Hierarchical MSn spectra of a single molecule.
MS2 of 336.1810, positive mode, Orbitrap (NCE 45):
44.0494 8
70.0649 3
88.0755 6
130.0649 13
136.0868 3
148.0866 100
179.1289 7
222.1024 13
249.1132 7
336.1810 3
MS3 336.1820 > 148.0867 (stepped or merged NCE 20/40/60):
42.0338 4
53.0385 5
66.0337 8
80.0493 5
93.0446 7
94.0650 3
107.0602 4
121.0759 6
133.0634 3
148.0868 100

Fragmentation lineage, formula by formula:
C19H22N5O+ -(C11H12N2O)-> C8H10N3+
Q: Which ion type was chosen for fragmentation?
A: [M+H]+
Q: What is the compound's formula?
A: C19H21N5O
Q: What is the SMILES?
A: Cc1ccc(N2CC(N(C)C(=O)Cc3c[nH]c4ccccc34)C2)nn1
